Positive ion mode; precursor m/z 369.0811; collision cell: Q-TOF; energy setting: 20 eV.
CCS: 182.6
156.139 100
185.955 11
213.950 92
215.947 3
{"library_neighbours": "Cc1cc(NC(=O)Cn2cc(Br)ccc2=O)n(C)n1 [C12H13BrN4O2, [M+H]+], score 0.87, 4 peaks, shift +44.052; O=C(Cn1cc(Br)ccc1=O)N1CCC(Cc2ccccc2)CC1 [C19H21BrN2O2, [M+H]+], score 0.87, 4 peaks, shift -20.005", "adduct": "[M+H]+", "neutral_mass": "368.0736", "formula": "C16H21BrN2O3", "fragments": "213.950 C7H5BrNO2+; 185.955 C6H5BrNO+; 156.139 C9H18NO+", "smiles": "CCOC1CC2(CCN(C(=O)Cn3cc(Br)ccc3=O)C2)C1", "name": "5-bromo-1-(2-{2-ethoxy-6-azaspiro[3.4]octan-6-yl}-2-oxoethyl)-1,2-dihydropyridin-2-one"}
